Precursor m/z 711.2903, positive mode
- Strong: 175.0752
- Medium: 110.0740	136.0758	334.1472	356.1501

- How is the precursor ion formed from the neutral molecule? [2M+H]+
- Best-fit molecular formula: C20H21NO5
- Best-matching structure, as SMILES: COc1cccc(C(NC(=O)c2cccc(C3CCOC3)c2)C(=O)O)c1
- MS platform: Bruker timsTOF Pro 2
- CE: 60 eV
- CCS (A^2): 277.6
